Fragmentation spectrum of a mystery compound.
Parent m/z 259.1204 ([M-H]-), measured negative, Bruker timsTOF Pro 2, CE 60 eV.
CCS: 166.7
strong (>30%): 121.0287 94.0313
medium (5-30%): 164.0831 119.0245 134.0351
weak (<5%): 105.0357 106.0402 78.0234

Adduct [M-H]- -> M = 259.1204 + 1.0073 = 260.1277 Da
Neutral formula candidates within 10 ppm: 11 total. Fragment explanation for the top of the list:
C13H16N4O2 +1.3 ppm, 100%
C8H19F3N4S -2.2 ppm, 90%
C8H17ClN8 +4.6 ppm, 88%
Checked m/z 119.0245 again - fits C6H3N2O- under C13H16N4O2, nothing fits under C8H19F3N4S.
Preferred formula C13H16N4O2 -- +1.3 ppm, RDBE 8, strongest fragment support.
Going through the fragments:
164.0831 C8H10N3O-, loss of C5H5NO
134.0351 C6H4N3O-, loss of C7H11NO
119.0245 C6H3N2O-, loss of C7H12N2O
94.0313 C5H4NO-, loss of C8H11N3O
Bond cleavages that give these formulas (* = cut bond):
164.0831 *C(=O)Nc1cc(CCCC)n[nH]1
134.0351 *CCc1cc(NC(*)=O)[nH]n1
119.0245 *NC(=O)c1cncc(*)c1
94.0313 *c1cncc(O)c1
The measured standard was N-(3-butyl-1H-pyrazol-5-yl)-5-hydroxypyridine-3-carboxamide (C13H16N4O2), SMILES CCCCc1cc(NC(=O)c2cncc(O)c2)[nH]n1.
